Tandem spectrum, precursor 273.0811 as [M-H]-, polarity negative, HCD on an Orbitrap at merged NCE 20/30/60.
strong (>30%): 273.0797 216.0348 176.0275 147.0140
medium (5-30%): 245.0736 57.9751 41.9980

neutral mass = 274.0888
precursor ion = C13H13N4OS-
fragments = 245.0736 C13H13N2OS-, 216.0348 C11H8N2OS-, 176.0275 C8H6N3S-, 41.9980 CNO-
neutral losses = N2 (nitrogen) to 245.0736
diagnostic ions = 41.9980 = cyanate
formula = C13H14N4OS
rdbe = 9
groups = amide, secondary amine, benzene ring, pyrrolidine
smiles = O=C(Nc1snnc1-c1ccccc1)C1CCCN1
